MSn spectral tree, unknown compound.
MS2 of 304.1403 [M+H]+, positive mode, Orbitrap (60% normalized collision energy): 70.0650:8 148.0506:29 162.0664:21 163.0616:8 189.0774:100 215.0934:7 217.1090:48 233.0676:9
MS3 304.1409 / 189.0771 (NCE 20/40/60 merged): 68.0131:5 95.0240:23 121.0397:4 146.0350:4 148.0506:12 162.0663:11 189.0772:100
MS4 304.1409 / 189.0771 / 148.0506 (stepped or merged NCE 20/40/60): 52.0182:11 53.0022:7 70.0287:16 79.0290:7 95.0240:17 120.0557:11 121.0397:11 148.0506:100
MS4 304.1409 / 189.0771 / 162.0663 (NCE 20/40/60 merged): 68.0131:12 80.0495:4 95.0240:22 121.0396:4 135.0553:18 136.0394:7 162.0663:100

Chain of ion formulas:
C14H18N5O3+, minus C5H9NO2 gives C9H9N4O+, minus C2H3N gives C7H6N3O+
C14H18N5O3+, minus C5H9NO2 gives C9H9N4O+, minus CHN gives C8H8N3O+
- What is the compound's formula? C14H17N5O3
- Compound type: Organoheterocyclic compounds > Diazinanes > Piperazines
- Chemical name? pipemidic acid
- Can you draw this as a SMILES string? n1c(N2CCNCC2)ncc2c(=O)c(C(=O)O)cn(CC)c12
